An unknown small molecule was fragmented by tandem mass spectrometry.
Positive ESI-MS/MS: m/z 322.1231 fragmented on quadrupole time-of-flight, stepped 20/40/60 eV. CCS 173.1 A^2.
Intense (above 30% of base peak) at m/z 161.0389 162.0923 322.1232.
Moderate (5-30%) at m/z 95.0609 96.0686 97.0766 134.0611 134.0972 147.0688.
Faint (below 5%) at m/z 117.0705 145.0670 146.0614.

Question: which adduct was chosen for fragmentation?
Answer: [M+H]+
Question: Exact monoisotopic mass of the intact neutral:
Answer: 321.1147
Question: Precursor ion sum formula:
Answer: C15H20N3O3S+
Question: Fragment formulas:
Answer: 162.0923 C10H12NO+, 147.0688 C9H9NO+, 146.0614 C9H8NO+, 134.0972 C9H12N+, 134.0611 C8H8NO+, 97.0766 C5H9N2+, 96.0686 C5H8N2+, 95.0609 C5H7N2+
Question: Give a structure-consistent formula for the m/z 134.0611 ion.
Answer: C8H8NO+
Question: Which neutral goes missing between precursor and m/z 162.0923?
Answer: C5H8N2O2S
Question: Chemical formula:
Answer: C15H19N3O3S
Question: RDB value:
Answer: 8
Question: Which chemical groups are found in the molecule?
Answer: aniline nitrogen; sulfonamide; benzene ring; pyrazole
Question: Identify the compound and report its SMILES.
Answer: Cc1[nH]nc(C)c1S(=O)(=O)N1CC(C)Oc2cc(C)ccc21
